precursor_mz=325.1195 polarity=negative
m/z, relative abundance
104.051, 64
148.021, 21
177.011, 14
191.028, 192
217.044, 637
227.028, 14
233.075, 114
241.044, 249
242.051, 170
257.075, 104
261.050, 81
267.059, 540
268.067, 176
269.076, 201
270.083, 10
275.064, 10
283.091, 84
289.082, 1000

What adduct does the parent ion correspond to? [M-H]-. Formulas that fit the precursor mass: C9H20FN6O4P (0.0 ppm), C10H19F5N2O4 (+0.9 ppm), C16H20F2N2OS (+1.0 ppm), C13H18F4N2O3 (+4.4 ppm); 58 CHNOPSFCl formulas within 10 ppm. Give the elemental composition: C16H20F2N2OS. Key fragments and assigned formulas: 289.082 C15H14FN2OS-; 269.076 C15H13N2OS-; 261.050 C13H10FN2OS-; 257.075 C14H13N2OS-; 242.051 C13H10N2OS-; 233.075 C12H13N2OS-; 217.044 C11H9N2OS-; 191.028 C9H7N2OS-. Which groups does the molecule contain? thiophene, pyrimidine. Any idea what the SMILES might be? CC(C)(C)c1cc2c(=O)[nH]c(C3CCCC(F)(F)C3)nc2s1. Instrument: Bruker timsTOF Pro 2. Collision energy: 60 eV. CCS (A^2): 182.4.
